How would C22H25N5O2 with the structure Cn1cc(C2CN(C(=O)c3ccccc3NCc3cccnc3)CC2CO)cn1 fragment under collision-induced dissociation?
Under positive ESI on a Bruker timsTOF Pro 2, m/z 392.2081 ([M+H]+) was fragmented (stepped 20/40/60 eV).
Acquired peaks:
92.050 167 C6H6N+
132.045 177 C8H6NO+
166.066 67 C12H8N+
182.084 47 C12H10N2+
182.129 125 C9H16N3O+
183.092 80 C12H11N2+
211.087 999 C13H11N2O+
392.209 409 C22H26N5O2+
